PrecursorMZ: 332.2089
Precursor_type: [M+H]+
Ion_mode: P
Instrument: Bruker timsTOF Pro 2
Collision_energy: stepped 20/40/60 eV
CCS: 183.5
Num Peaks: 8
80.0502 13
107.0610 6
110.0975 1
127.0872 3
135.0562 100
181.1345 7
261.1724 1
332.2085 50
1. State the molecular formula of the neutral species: C17H25N5O2
2. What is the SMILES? CNc1ccc(C(=O)NC2CCN(C3CCN(C)C3=O)CC2)cn1
3. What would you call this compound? N-[1-(1-methyl-2-oxopyrrolidin-3-yl)piperidin-4-yl]-6-(methylamino)pyridine-3-carboxamide
